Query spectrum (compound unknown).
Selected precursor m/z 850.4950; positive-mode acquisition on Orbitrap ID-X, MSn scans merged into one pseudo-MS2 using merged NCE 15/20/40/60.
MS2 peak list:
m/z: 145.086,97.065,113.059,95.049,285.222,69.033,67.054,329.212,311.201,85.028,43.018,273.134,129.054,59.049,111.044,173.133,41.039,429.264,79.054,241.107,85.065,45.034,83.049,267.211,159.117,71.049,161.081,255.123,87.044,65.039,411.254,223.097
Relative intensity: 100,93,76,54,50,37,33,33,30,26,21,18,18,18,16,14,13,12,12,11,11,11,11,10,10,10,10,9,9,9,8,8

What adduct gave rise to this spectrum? [M+NH4]+. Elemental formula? C45H68O14. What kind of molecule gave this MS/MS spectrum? Lipids and lipid-like molecules > Steroids and steroid derivatives > Steroid esters. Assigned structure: CC=C(C)C(=O)OC1C2C3(C)CCC(OC4CC(OC)C(OC5OC(C)C(O)C(OC)C5O)C(C)O4)CC3CCC23OC32CCC(C(C)=O)C2(C)C1OC(=O)C(C)=CC. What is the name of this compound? Marsdenoside B.
